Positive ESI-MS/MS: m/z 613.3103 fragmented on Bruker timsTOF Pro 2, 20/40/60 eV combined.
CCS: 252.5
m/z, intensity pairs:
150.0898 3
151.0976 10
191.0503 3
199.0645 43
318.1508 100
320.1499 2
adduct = [2M+Na]+
neutral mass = 295.1606
precursor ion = C32H50N2NaO4S2+
fragments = 318.1508 C16H25NNaO2S+, 199.0645 C7H14NNaO2S+, 191.0503 C9H12NaOS+
formula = C16H25NO2S
rdbe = 5
groups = amide, benzene ring
smiles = Cc1ccc(C)c(CS(=O)C(C)C(=O)NC(C)(C)C)c1
name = N-tert-butyl-2-[(2,5-dimethylphenyl)methanesulfinyl]propanamide
